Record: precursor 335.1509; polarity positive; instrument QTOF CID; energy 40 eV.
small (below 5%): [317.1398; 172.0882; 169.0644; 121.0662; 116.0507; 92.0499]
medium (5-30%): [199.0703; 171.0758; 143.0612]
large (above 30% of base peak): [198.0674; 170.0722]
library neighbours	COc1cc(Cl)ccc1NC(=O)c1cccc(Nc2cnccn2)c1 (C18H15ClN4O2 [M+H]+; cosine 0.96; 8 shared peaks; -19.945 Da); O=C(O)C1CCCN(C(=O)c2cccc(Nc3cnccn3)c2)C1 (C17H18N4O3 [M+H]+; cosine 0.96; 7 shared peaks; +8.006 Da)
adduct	[M+H]+
formula	C19H18N4O2
smiles	CCOc1cccc(NC(=O)c2cccc(Nc3cnccn3)c2)c1
